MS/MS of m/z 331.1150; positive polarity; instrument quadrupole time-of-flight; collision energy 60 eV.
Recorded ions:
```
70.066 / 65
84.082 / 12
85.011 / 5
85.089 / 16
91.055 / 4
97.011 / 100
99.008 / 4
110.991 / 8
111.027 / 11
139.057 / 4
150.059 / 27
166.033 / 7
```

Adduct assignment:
[M+H]+
Neutral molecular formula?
C14H22N2O3S2
Can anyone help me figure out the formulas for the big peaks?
166.033 C8H8NOS+, 150.059 C5H12NO2S+, 139.057 C8H11S+, 111.027 C6H7S+, 85.089 C5H11N+, 85.011 C4H5S+, 84.082 C5H10N+, 70.066 C4H8N+
What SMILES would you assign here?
CC1CN(C(=O)NCC(C)(C)c2cccs2)CCS1(=O)=O
